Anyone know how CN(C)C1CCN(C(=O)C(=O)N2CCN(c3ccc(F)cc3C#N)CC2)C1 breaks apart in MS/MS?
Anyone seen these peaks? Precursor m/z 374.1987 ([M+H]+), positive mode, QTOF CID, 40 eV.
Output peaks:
#m/z, Intensität %, Zuordnung
96.045, 7, C5H6NO+
98.097, 15, C6H12N+
113.071, 100, C5H9N2O+
141.103, 32, C7H13N2O+
163.067, 16, C9H8FN2+
175.067, 7, C10H8FN2+
190.078, 27, C10H9FN3+
204.094, 16, C11H11FN3+
206.109, 7, C11H13FN3+
232.089, 84, C12H11FN3O+
346.167, 12, C17H21FN5O2+
374.199, 8, C19H25FN5O2+
